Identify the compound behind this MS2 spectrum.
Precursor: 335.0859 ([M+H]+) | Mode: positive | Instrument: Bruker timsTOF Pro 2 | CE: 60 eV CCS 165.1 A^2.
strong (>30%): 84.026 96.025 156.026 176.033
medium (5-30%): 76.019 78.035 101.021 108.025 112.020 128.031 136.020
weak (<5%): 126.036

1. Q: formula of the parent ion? C13H14F3N2O5+
2. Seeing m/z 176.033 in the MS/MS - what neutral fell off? C6H9NO4
3. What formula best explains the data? C13H13F3N2O5
4. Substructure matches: carboxylic acid, amide, pyridine, morpholine, trifluoromethyl
5. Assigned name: 4-[3-(2,2,2-trifluoroethoxy)pyridine-2-carbonyl]morpholine-2-carboxylic acid
6. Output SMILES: O=C(O)C1CN(C(=O)c2ncccc2OCC(F)(F)F)CCO1
